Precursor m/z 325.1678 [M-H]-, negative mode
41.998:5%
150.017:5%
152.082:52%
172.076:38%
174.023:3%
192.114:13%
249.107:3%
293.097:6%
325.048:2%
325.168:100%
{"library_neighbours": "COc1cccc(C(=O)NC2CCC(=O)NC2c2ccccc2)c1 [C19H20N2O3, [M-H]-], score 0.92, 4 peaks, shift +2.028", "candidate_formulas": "C18H22N4O2 (+2.5 ppm), C14H27FO7 (+3.1 ppm), C14H30O6S (-3.8 ppm), C15H26ClF3N2 (+4.3 ppm), C12H24F2N4O4 (-4.6 ppm); 16 CHNOPSFCl formulas within 5 ppm", "formula": "C18H22N4O2", "smiles": "CCc1nn(C)cc1C(=O)NC1CCC(=O)NC1c1ccccc1", "instrument": "Orbitrap ID-X", "collision_energy": "20% (normalized)"}
